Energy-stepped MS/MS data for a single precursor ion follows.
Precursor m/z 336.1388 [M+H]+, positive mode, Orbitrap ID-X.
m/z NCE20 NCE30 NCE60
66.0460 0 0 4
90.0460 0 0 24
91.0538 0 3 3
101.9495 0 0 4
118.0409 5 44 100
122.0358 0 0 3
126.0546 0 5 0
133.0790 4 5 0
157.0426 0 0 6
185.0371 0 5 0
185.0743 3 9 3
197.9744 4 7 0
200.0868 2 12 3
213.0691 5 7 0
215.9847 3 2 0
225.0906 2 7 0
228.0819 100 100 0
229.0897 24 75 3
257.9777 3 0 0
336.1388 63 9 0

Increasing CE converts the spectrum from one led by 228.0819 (C14H11FNO+) to one led by 118.0409 (C8H6O+).
1. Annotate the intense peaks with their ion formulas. 229.0897 C14H12FNO+, 228.0819 C14H11FNO+, 200.0868 C13H11FN+, 118.0409 C8H6O+, 90.0460 C7H6+
2. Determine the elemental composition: C21H18FNO2
3. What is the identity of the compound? N-(4-fluorophenyl)-4-[(3-methylphenoxy)methyl]benzamide
4. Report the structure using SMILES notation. Cc1cccc(OCc2ccc(C(=O)Nc3ccc(F)cc3)cc2)c1
